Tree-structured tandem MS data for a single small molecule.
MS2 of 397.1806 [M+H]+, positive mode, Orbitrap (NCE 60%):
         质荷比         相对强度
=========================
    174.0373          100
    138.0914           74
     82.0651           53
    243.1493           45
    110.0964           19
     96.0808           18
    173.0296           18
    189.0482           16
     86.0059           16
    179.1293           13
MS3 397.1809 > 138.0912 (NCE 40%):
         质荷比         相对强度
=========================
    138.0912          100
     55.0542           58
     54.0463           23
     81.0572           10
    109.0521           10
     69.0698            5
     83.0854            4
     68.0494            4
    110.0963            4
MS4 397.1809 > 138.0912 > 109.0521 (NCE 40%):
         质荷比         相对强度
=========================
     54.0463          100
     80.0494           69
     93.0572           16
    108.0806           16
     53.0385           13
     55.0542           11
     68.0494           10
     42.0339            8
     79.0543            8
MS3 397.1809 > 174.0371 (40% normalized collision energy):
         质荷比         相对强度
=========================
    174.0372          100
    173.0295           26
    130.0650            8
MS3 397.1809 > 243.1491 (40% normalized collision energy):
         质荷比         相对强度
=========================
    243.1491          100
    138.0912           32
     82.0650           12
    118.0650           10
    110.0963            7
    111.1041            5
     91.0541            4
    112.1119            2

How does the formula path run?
C20H25N6OS+ -(C12H13N5S)-> C8H12NO+ -(C2H5)-> C6H7NO+
C20H25N6OS+ -(C10H17N5O)-> C10H8NS+
C20H25N6OS+ -(C5H6N4S)-> C15H19N2O+
1. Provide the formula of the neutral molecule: C20H24N6OS
2. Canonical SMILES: O=C(CN1CCC(Cn2ccnn2)CC1)NC(c1ccccc1)c1nccs1
